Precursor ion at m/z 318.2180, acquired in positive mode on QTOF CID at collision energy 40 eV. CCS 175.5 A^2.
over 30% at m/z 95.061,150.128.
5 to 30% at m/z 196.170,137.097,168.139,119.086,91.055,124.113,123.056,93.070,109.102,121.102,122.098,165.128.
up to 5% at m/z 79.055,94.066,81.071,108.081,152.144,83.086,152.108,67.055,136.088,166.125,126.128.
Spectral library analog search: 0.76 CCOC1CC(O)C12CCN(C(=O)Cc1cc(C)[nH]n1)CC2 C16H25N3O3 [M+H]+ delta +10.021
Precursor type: [M+H-CH3OH]+
Candidate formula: C19H31N3O3
Major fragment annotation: 196.170 C12H22NO+; 168.139 C10H18NO+; 150.128 C10H16N+; 137.097 C9H13O+; 95.061 C5H7N2+
Can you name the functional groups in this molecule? amide; methoxy; pyrazole
What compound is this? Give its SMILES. CCOC1CC(N(C)C(=O)C(OC)c2cnn(C)c2)C12CCCCC2
